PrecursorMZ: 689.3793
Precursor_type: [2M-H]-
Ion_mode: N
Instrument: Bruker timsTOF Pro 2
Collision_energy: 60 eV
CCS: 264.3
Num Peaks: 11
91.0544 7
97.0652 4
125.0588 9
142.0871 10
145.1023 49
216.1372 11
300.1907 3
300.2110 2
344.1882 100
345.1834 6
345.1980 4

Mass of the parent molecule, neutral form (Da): 345.1940. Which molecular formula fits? C20H27NO4. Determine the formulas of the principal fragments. 344.1882 C20H26NO4-; 145.1023 C11H13-; 142.0871 C7H12NO2-. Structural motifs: carboxylic acid, amide, benzene ring, piperidine. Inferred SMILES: C(c1ccccc1C(=O)O)C1CCN(C(=O)CC2CCCCO2)CC1.
